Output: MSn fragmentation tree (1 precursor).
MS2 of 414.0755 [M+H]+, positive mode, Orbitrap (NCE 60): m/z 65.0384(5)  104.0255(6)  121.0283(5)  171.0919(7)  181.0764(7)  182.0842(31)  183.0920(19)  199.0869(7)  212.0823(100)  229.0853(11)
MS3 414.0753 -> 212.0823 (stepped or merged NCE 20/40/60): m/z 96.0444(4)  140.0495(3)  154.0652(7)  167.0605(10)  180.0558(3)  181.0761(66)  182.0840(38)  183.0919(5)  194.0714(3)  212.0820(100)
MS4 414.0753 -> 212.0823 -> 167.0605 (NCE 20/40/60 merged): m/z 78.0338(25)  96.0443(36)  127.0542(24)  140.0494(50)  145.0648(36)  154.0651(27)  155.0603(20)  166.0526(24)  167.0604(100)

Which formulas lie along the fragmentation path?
C19H16N3O6S+ -(C7H6O5S)-> C12H10N3O+ -(CH3NO)-> C11H7N2+
Question: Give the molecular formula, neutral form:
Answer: C19H15N3O6S
Question: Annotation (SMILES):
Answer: Cc1cc([N+](=O)[O-])c(NS(=O)(=O)c2cccc(C(=O)O)c2)cc1-c1cccnc1
Question: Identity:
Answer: Alofanib
